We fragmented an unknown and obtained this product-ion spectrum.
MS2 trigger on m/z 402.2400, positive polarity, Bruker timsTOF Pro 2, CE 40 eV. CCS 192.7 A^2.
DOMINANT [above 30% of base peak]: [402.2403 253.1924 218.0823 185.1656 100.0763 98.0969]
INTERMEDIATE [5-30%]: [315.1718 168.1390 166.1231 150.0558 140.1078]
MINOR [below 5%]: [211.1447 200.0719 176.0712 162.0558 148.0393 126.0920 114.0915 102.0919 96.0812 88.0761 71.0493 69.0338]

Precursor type [M+H]+; M(neutral) = 402.2400 - 1.0073 = 401.2327 Da.
10 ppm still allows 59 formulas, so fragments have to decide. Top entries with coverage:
C15H31N9O2S +1.4 ppm, 100%
C22H31N3O4 +3.2 ppm, 100%
C17H32ClN7O2 +5.3 ppm, 97%
C16H32N7O3P +5.7 ppm, 87%
Fragment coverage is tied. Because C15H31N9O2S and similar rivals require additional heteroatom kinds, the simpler C22H31N3O4 is chosen (+3.2 ppm; RDBE 9).
MS2 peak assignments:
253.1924 C14H25N2O2+, loss of C8H7NO2
218.0823 C12H12NO3+, loss of C10H20N2O
185.1656 C10H21N2O+, loss of C12H11NO3
100.0763 C5H10NO+, loss of C17H22N2O3; methylene-morpholinium
98.0969 C6H12N+, loss of C16H20N2O4
Structure: COc1cc(C#N)ccc1OCCCC(=O)N1CCCC(CN2CCOCC2)C1 (C22H31N3O4).
